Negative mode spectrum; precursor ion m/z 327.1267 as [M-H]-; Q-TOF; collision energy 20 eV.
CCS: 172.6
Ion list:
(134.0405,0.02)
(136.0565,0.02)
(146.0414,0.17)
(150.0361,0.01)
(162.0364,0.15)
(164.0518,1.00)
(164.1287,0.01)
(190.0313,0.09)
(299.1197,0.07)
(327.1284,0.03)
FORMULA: C17H17FN4O2
SMILES: C#CCCC1(CCNC(=O)CC2C(=O)Nc3c(F)cccc32)N=N1
